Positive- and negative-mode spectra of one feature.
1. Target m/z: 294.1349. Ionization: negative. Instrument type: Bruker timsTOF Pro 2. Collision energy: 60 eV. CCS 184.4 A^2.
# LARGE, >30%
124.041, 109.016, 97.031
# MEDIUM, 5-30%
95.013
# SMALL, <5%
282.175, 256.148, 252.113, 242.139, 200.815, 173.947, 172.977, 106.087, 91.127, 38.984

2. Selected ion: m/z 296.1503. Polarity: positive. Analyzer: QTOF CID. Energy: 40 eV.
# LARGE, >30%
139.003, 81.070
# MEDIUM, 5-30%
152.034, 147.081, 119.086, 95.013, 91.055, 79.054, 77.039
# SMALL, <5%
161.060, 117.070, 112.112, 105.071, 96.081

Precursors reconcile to 295.1422 from 294.1349 as [M-H]-, 295.1430 from 296.1503 as [M+H]+.
Provide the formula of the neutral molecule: C15H21NO5. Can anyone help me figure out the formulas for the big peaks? from the [M-H]- precursor, 124.041 C6H6NO2-; 97.031 C5H5O2-; 95.013 C5H3O2-. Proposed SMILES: CCOC1CC(N(C)C(=O)c2ccc(C(=O)O)o2)C1(C)C.
